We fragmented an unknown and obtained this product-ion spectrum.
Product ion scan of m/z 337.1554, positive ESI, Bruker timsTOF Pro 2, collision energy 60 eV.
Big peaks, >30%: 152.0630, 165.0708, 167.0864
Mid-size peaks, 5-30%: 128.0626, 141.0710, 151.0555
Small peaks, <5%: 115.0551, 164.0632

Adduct [M+H]+ -> M = 337.1554 - 1.0073 = 336.1481 Da
With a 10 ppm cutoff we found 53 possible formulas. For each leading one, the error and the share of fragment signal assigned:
C13H20N8OS +0.1 ppm, 100%
C20H20N2O3 +2.2 ppm, 100%
C18H22F2N2S +2.8 ppm, 100%
C18H17FN6 -5.2 ppm, 100%
C20H20F4 -5.9 ppm, 100%
In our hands C20H20N2O3 and C20H20F4 covered the product ions equally; we went with C20H20N2O3 (+2.2 ppm, RDBE 12).
Interpreting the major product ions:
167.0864 C13H11+, loss of C7H10N2O3
165.0708 C13H9+, loss of C7H12N2O3
152.0630 C12H8+, loss of C8H13N2O3
151.0555 C12H7+, loss of C8H14N2O3
The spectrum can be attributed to N-({[1,1'-biphenyl]-3-yl}methyl)-2-(2,5-dioxopyrrolidin-3-yl)-N-methylacetamide, C20H20N2O3, CN(Cc1cccc(-c2ccccc2)c1)C(=O)CC1CC(=O)NC1=O.
This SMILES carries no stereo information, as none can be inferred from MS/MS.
